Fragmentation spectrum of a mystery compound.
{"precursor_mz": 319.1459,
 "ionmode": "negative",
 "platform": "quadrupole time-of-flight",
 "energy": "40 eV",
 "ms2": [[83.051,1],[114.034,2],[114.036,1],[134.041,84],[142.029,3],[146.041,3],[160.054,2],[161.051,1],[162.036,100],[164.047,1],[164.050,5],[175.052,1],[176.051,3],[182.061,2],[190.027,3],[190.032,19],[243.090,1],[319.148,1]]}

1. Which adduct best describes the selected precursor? [M-H]-
2. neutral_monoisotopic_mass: 320.1536
3. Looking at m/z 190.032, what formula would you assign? C10H5FNO2-
4. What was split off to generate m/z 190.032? C7H15NO
5. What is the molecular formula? C17H21FN2O3
6. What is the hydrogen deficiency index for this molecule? 8
7. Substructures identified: amide; lactam; alcohol; benzene ring; aryl fluoride
8. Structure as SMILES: CC(C)(O)CN(C(=O)CC1C(=O)Nc2c(F)cccc21)C1CC1
9. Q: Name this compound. N-cyclopropyl-2-(7-fluoro-2-oxo-2,3-dihydro-1H-indol-3-yl)-N-(2-hydroxy-2-methylpropyl)acetamide
